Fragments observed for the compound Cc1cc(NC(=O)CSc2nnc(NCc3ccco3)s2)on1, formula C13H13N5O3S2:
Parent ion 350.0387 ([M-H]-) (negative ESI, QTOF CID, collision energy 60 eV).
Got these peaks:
65.998 6 C3NO-
71.978 86
89.948 100
95.024 18 C4H3N2O-
96.010 4 C4H2NO2-
97.983 3 C2N3S-
103.964 5
107.013 6
112.981 3
113.992 5
113.998 5
122.035 22
179.022 2
CCS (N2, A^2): 252.3
